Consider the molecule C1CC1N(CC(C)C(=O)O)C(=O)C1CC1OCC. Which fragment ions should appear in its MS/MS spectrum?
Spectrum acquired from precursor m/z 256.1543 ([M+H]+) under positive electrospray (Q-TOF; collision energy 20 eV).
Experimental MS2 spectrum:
high (30-100%): 85.029, 126.092, 144.102, 210.113 | mid (5-30%): 98.097, 113.061, 136.077, 182.119, 238.144, 256.156 | low (0-5%): 70.065, 96.045, 124.075, 152.069, 154.088
CCS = 224.8
